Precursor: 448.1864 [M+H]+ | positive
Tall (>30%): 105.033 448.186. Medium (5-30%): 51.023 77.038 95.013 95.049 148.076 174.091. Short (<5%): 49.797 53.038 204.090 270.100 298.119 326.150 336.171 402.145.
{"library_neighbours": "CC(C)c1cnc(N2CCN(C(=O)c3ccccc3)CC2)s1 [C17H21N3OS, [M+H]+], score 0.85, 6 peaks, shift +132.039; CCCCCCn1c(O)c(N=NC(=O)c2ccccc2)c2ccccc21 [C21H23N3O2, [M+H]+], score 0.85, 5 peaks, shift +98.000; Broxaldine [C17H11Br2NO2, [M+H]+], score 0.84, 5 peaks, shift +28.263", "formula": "C25H25N3O5", "precursor_ion": "C25H26N3O5+", "smiles": "CCOC(=O)c1ccc(N2CCN(C(=O)c3ccccc3)CC2)c(NC(=O)c2ccco2)c1", "instrument": "Orbitrap ID-X, MSn scans merged into one pseudo-MS2", "collision_energy": "NCE 20/40/45/60 merged"}
